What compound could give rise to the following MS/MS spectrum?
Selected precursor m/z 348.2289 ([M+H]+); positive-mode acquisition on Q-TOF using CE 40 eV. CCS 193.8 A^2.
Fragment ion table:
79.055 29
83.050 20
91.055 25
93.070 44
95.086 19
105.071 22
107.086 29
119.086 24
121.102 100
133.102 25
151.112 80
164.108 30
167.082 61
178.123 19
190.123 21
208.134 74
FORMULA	C19H29N3O3
GROUPS	urea; pyrrolidine
SMILES	CCCc1ncc(CNC(=O)N2CC3(CCOCC3)C3CCCC32)o1
